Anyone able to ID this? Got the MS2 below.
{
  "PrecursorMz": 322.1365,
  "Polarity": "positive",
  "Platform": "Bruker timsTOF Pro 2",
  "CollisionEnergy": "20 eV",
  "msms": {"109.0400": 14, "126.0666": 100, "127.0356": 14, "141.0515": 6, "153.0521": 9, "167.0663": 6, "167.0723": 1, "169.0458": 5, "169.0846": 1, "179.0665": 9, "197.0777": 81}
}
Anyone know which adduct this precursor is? [M+H]+
Enter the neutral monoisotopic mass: 321.1289
Precursor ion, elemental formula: C16H18F2N3O2+
Give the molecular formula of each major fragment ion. 197.0777 C11H11F2O+; 179.0665 C11H9F2+; 167.0663 C10H9F2+; 153.0521 C9H7F2+; 141.0515 C8H7F2+; 127.0356 C7H5F2+; 126.0666 C5H8N3O+; 109.0400 C5H5N2O+
m/z 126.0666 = C5H8N3O+
Product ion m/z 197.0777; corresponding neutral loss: C5H7N3O
MolecularFormula: C16H17F2N3O2
Rings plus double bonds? 9
Which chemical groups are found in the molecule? amide, benzene ring, pyrazole, aryl fluoride
SMILES: Cn1cc(C(=O)NC2(c3ccc(F)cc3F)CCOCC2)cn1
